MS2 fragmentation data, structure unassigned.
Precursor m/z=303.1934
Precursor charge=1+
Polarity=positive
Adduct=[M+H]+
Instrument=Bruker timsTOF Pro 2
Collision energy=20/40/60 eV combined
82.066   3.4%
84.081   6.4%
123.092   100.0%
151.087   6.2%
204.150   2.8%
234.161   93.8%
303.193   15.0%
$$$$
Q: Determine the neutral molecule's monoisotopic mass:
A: 302.1855
Q: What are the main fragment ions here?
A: 234.161 C13H20N3O+, 123.092 C7H11N2+, 84.081 C5H10N+
Q: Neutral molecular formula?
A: C15H22N6O
Q: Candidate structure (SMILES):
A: Cc1nn(C)c(C)c1CC(=O)N1CCCC1Cn1ccnn1
Q: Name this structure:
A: 1-[(2S)-2-[(1H-1,2,3-triazol-1-yl)methyl]pyrrolidin-1-yl]-2-(1,3,5-trimethyl-1H-pyrazol-4-yl)ethan-1-one
